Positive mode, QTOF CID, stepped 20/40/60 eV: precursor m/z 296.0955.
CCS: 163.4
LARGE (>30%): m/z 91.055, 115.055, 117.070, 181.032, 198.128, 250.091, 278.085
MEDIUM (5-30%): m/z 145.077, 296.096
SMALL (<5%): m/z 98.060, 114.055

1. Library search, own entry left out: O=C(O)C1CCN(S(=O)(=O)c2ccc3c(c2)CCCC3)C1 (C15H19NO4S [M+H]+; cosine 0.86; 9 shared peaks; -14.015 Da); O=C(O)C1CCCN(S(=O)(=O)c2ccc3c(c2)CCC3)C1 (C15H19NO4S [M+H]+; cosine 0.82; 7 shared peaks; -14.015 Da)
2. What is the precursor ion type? [M+H]+
3. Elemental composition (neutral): C14H17NO4S
4. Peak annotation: 278.085 C14H16NO3S+, 117.070 C9H9+, 115.055 C9H7+
5. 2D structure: O=C(O)C1CCN(S(=O)(=O)c2ccc3c(c2)CCC3)C1
